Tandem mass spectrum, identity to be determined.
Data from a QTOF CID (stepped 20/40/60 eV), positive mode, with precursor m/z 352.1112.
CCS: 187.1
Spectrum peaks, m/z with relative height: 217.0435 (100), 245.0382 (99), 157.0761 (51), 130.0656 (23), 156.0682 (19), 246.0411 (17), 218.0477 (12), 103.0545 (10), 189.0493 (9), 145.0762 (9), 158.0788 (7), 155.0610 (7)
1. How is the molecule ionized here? [M+H]+
2. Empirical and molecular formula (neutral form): C19H17N3O2S
3. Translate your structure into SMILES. c1ccccc1-n1ccnc(SCC(=O)Nc2cccc(C)c2)c1=O
